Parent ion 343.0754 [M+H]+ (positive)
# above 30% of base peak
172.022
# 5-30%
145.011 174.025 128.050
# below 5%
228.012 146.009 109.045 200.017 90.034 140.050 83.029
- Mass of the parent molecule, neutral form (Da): 342.0674
- Which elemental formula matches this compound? C17H14N2O4S
- Top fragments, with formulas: 228.012 C12H6NO2S+, 200.017 C11H6NOS+, 172.022 C10H6NS+
- Groups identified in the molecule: lactone, amide, benzene ring, furan, thiazole
- Molecular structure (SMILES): O=C(NCC1CCOC1=O)c1ccc(-c2nc3ccccc3s2)o1
- Instrument: Bruker timsTOF Pro 2
- Collision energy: 60 eV
- CCS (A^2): 174.1
